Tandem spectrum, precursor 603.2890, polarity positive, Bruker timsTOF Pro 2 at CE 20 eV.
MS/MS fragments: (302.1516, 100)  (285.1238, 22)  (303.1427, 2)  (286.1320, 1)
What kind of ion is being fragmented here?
[2M+H]+
Which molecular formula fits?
C16H19N3O3
Exercise: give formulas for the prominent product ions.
302.1516 C16H20N3O3+; 285.1238 C16H17N2O3+
Putative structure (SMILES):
C(=O)(c1cc(C(C)(C)N)no1)N1CCCc2cccc(O)c21
